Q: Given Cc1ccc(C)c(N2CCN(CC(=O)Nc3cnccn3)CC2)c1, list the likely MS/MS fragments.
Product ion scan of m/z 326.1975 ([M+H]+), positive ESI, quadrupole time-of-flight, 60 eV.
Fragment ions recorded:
mass = 70.066, 77.040, 79.030, 79.055, 81.045, 91.055, 103.055, 105.070, 108.056, 117.058, 130.066, 131.074, 132.082, 144.082, 145.089, 158.097, 160.113, 173.108, 187.124, 188.132
Abund = 7.7, 8.4, 8.8, 8.9, 7.9, 11.3, 7.9, 46.8, 26.6, 37.5, 33.5, 37.2, 71.2, 98.1, 100.0, 14.6, 48.5, 27.4, 19.5, 61.6
ann = C4H8N+, C6H5+, C4H3N2+, -, C4H5N2+, C7H7+, C8H7+, C8H9+, C5H6N3+, C8H7N+, C9H8N+, C9H9N+, C9H10N+, C10H10N+, C10H11N+, C11H12N+, C11H14N+, C11H13N2+, C12H15N2+, C12H16N2+
Collision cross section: 185.4
